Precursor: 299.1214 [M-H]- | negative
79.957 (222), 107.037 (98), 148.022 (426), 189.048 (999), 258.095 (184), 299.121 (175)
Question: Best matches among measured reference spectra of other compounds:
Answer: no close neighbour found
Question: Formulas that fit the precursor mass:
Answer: C11H23Cl2FN4 (+1.0 ppm), C12H20F4N2S (+1.1 ppm), C15H22FO3P (-1.3 ppm), C10H17FN8S (+1.9 ppm), C17H20N2OS (-3.2 ppm); 19 CHNOPSFCl formulas within 5 ppm
Question: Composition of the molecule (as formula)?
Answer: C17H20N2OS
Question: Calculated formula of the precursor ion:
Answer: C17H19N2OS-
Question: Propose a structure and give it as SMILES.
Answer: Cc1nc(-c2cccc(NC(=O)C3CCCCC3)c2)cs1
Question: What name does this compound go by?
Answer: N-[3-(2-methyl-1,3-thiazol-4-yl)phenyl]cyclohexanecarboxamide
Question: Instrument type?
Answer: Orbitrap ID-X
Question: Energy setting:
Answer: NCE 60
